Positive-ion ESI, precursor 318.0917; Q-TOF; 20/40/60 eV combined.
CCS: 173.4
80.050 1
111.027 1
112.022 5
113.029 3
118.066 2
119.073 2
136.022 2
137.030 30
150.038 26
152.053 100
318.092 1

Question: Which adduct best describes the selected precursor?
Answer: [M+H]+
Question: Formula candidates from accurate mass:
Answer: C8H21ClN5O2PS (+0.7 ppm), C15H15N3O3S (+3.2 ppm), C9H17F2N3O5S (-4.0 ppm), C11H19F3NO2PS (+5.7 ppm), C10H13F2N7OS (-8.2 ppm); 60 CHNOPSFCl formulas within 10 ppm
Question: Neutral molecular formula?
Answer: C15H15N3O3S
Question: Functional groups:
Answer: carboxylic acid, amide, pyridine, thiazole
Question: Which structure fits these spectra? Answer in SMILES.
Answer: Cc1csc(C(NC(=O)c2cccc(C(=O)O)n2)C2CC2)n1
